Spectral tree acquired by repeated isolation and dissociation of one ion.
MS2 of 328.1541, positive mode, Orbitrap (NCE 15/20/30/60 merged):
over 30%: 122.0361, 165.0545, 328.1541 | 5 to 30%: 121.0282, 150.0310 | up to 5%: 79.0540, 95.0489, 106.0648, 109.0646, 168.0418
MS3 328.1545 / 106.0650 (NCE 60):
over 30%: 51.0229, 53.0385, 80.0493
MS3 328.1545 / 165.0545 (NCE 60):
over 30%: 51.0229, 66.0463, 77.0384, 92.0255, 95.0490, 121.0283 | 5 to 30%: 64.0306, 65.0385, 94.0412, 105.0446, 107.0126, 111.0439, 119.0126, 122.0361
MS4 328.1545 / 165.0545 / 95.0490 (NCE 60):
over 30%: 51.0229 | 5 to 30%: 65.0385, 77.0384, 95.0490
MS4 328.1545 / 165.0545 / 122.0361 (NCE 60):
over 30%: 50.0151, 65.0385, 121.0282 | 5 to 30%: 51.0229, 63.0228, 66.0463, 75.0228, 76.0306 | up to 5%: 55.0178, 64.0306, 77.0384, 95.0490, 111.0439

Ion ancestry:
C19H22NO4+, minus C12H14O4 gives C7H8N+
C19H22NO4+, minus C10H13NO gives C9H9O3+, minus C3H2O2 gives C6H7O+
C19H22NO4+, minus C10H13NO gives C9H9O3+, minus C2H3O gives C7H6O2+
Give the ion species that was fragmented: [M+H]+
What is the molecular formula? C19H21NO4
Which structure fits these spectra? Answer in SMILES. COc1cccc(C(=O)NCC2Cc3ccccc3CO2)c1OC
